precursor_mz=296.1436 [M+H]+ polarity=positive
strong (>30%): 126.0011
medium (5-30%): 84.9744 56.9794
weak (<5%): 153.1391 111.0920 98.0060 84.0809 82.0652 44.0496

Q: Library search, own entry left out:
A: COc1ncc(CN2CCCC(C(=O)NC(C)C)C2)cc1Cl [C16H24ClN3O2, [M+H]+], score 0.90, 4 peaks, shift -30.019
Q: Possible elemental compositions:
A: C11H22FN3O3S (-0.9 ppm), C14H21N3O2S (+3.0 ppm), C13H26ClNO2S (-3.2 ppm), C13H23ClFNO3 (+4.3 ppm); 13 CHNOPSFCl formulas within 5 ppm
Q: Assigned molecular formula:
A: C14H21N3O2S
Q: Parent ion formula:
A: C14H22N3O2S+
Q: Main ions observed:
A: 126.0011 C5H4NOS+; 84.0809 C5H10N+
Q: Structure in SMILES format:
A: CCCNC(=O)C1CCCN(C(=O)c2csnc2C)C1
Q: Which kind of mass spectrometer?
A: Orbitrap ID-X
Q: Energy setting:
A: NCE 60%
